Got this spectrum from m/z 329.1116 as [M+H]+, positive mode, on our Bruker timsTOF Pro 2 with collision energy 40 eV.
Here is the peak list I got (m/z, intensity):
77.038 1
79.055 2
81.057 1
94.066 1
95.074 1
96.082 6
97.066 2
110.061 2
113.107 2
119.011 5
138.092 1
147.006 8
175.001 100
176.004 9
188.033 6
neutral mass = 328.1035
formula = C15H15F3N2O3
rdbe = 8
groups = amide, phenol, benzene ring, aryl fluoride
smiles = Cc1noc(C)c1CCCNC(=O)c1cc(F)c(F)c(O)c1F
name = N-[3-(3,5-dimethyl-1,2-oxazol-4-yl)propyl]-2,4,5-trifluoro-3-hydroxybenzamide
